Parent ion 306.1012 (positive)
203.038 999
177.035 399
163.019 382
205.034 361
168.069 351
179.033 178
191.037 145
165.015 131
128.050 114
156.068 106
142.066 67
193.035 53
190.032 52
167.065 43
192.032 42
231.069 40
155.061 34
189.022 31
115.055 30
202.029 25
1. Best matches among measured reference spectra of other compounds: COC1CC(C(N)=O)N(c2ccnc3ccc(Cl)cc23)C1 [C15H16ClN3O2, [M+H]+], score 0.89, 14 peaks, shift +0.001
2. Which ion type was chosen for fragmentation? [M+H]+
3. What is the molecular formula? C15H16ClN3O2
4. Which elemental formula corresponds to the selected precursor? C15H17ClN3O2+
5. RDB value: 9
6. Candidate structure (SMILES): COC1CC(C(N)=O)N(c2ccnc3cc(Cl)ccc23)C1
7. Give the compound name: (2S,4S)-1-(7-chloroquinolin-4-yl)-4-methoxypyrrolidine-2-carboxamide
8. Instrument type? Bruker timsTOF Pro 2
9. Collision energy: 60 eV
10. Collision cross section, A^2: 167.7
